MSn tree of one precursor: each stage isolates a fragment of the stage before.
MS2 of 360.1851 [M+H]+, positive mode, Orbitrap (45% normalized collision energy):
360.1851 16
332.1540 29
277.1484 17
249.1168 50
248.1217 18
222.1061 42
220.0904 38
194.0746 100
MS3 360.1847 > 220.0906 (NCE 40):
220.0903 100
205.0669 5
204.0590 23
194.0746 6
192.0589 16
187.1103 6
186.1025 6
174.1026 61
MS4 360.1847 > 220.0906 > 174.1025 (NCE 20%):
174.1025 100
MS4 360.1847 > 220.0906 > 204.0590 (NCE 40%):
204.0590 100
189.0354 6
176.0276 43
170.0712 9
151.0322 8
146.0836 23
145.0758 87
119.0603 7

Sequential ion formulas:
C18H26N5OS+ -(C7H12N2O)-> C11H14N3S+ -(CH2S)-> C10H12N3+
C18H26N5OS+ -(C7H12N2O)-> C11H14N3S+ -(CH4)-> C10H10N3S+
1. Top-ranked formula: C18H25N5OS
2. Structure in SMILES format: C1CN(Cc2cc(C)on2)CCN1c1cc(C2CCC2)nc(SC)n1
